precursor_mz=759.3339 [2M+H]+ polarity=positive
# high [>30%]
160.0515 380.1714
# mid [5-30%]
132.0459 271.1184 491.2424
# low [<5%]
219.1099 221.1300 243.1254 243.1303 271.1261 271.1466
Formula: C20H21N5O3
Fragments: 380.1714 C20H22N5O3+, 271.1184 C14H15N4O2+, 160.0515 C8H6N3O+, 132.0459 C8H6NO+
Name: N-(2-hydroxyphenyl)-1-(1-methyl-1H-1,2,3-benzotriazole-5-carbonyl)piperidine-4-carboxamide
Smiles: Cn1nnc2cc(C(=O)N3CCC(C(=O)Nc4ccccc4O)CC3)ccc21
Instrument: Bruker timsTOF Pro 2
Collision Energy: stepped 20/40/60 eV
Ccs: 269.3
